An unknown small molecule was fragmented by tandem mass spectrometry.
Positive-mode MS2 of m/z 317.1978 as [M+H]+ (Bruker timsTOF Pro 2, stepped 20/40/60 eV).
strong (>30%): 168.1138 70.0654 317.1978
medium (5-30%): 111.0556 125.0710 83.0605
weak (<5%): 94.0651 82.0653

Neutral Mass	316.1899
Formula	C17H24N4O2
Rdbe	8
Smiles	CCc1cccc(NC(=O)CN2CCC3C(C2)NC(=O)N3C)c1
Name	2-[(3aR,7aS)-1-methyl-2-oxo-octahydro-1H-imidazo[4,5-c]pyridin-5-yl]-N-(3-ethylphenyl)acetamide
